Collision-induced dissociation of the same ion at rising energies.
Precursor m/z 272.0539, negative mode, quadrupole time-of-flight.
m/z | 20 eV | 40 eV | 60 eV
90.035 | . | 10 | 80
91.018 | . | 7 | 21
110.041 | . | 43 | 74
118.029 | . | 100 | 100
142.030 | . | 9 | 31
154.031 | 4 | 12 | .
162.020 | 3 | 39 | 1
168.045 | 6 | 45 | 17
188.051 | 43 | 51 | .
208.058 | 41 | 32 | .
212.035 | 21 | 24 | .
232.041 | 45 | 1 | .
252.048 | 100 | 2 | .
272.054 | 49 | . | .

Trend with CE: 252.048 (C12H8F2NO3-) dominant early, 118.029 (C7H4NO-) dominant late.
State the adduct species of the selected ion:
[M-H]-
Predicted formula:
C12H10F3NO3
Any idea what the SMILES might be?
O=C(O)c1ccc(NC(=O)C2CC(F)(F)C2)c(F)c1
What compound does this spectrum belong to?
4-(3,3-difluorocyclobutaneamido)-3-fluorobenzoic acid
